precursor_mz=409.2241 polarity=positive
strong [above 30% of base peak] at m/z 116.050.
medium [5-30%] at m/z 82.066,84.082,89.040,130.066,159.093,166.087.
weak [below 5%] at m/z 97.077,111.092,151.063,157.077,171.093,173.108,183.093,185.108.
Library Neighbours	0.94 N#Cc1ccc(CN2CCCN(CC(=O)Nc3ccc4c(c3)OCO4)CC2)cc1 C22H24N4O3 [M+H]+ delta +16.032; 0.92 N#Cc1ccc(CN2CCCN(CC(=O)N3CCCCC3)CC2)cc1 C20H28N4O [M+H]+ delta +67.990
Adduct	[M+H]+
Neutral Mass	408.2161
Candidate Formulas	C20H29FN4O4 (-1.1 ppm), C11H31F2N8O4P (-1.4 ppm), C23H28N4O3 (+1.7 ppm), C22H33ClN2O3 (-2.8 ppm), C15H29FN6O6 (+8.7 ppm); 75 CHNOPSFCl formulas within 10 ppm
Formula	C23H28N4O3
Fragments	166.087 C9H12NO2+; 159.093 C10H11N2+; 116.050 C8H6N+; 89.040 C7H5+; 84.082 C5H10N+
Groups	amide, methoxy, tertiary amine, nitrile, benzene ring
Smiles	COc1ccc(NC(=O)CN2CCCN(Cc3ccc(C#N)cc3)CC2)cc1OC
Name	2-{4-[(4-cyanophenyl)methyl]-1,4-diazepan-1-yl}-N-(3,4-dimethoxyphenyl)acetamide
Instrument	Bruker timsTOF Pro 2
Collision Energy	60 eV
Ccs	200.8
